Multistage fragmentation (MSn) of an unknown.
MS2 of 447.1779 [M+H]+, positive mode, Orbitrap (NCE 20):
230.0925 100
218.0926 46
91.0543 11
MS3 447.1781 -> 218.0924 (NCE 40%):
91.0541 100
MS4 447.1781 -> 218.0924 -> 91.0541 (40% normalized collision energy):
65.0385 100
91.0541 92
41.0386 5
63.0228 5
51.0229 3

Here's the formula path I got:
C23H23N6O4+ -(C12H11N3O2)-> C11H12N3O2+ -(C4H5N3O2)-> C7H7+
formula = C23H22N6O4
smiles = Nc1c(Cc2c(N)n(Cc3ccccc3)c(=O)[nH]c2=O)c(=O)[nH]c(=O)n1Cc1ccccc1
